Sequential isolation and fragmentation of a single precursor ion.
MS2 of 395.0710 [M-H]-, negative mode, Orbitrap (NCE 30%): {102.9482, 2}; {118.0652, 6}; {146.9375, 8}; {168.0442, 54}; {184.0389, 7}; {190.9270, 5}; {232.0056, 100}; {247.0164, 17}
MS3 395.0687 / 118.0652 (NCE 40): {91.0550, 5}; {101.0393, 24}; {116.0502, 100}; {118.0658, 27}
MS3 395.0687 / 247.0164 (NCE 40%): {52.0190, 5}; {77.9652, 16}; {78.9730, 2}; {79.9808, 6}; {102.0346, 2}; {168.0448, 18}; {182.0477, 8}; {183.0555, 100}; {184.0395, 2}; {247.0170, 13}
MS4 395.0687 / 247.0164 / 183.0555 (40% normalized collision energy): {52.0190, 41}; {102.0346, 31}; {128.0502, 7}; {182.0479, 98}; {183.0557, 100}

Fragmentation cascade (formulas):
C20H15N2O5S-, minus C12H7NO5S gives C8H8N-
formula: C20H16N2O5S
smiles: O=C1Nc2ccc(S(=O)(=O)NC(Cc3ccccc3)C(=O)O)c3cccc1c23
